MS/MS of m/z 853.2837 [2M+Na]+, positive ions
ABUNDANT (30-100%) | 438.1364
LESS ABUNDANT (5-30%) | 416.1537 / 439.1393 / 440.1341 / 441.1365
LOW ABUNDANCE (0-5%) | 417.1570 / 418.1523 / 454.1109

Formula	C22H23ClFN3O2
Groups	amide; urea; benzene ring; aryl fluoride; aryl chloride
Smiles	O=C(NC1CC1c1cccc(F)c1)N1CCCN(C(=O)c2ccc(Cl)cc2)CC1
Instrument	Bruker timsTOF Pro 2
Collision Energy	40 eV
Ccs	271.2
